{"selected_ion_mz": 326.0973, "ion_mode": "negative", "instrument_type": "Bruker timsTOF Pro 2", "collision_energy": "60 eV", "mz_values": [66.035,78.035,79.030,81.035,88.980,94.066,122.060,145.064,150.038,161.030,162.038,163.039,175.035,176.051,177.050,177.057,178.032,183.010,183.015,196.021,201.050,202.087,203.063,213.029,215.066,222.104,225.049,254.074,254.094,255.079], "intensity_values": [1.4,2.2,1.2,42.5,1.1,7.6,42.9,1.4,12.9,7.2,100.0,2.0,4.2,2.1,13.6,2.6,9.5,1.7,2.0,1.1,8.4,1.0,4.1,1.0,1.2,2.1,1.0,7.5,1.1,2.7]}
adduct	[M-H]-
neutral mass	327.1041
precursor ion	C17H16N3O2S-
fragments	177.050 C9H9N2S-, 162.038 C9H8NS-, 150.038 C8H8NS-, 122.060 C7H8NO-, 94.066 C6H8N-
formula	C17H17N3O2S
rdbe	11
groups	amide, benzene ring, thiazole
smiles	n1c(NC(=O)c2oc(C3CC3)nc2C)sc2cc(C)cc(C)c12
